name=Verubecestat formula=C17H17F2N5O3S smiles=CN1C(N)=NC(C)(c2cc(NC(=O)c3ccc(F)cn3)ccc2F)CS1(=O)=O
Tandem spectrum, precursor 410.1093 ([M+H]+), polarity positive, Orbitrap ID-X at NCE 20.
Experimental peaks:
74.071 / 6 "C2H8N3+"; 142.030 / 5; 273.083 / 7 "C15H11F2N2O+"; 275.099 / 13 "C15H13F2N2O+"; 290.110 / 3; 304.125 / 2; 329.120 / 3 "C17H15F2N4O+"; 337.045 / 4 "C15H11F2N2O3S+"; 346.147 / 6 "C17H18F2N5O+"; 368.087 / 3 "C16H16F2N3O3S+"; 410.109 / 100 "C17H18F2N5O3S+"
